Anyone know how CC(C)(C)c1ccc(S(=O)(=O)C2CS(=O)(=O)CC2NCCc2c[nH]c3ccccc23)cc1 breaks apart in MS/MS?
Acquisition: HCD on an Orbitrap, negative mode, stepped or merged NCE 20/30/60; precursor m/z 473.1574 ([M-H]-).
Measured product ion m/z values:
big peaks: 185.1073, 197.0631
mid-size peaks: 63.9619, 64.9697, 129.0580, 223.0783
small peaks: 78.9853, 130.0659, 149.0968, 159.0918, 409.1943, 473.1560
